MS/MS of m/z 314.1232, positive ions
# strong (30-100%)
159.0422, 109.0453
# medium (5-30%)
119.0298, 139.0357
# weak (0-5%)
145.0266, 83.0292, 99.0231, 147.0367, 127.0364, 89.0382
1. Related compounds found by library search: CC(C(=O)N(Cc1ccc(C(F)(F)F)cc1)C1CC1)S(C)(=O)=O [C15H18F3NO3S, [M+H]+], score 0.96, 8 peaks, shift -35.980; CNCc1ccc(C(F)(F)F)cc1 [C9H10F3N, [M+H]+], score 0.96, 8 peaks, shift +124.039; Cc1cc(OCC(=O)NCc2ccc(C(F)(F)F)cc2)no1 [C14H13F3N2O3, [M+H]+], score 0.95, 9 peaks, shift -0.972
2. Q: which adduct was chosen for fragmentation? [M+H]+
3. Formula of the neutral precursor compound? C13H14F3N5O
4. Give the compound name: N-methyl-2-(5-methyl-1H-1,2,3,4-tetrazol-1-yl)-N-{[3-(trifluoromethyl)phenyl]methyl}acetamide
5. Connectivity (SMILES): Cc1nnnn1CC(=O)N(C)Cc1cccc(C(F)(F)F)c1
6. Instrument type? Bruker timsTOF Pro 2
7. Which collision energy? 60 eV
8. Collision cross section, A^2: 170.2
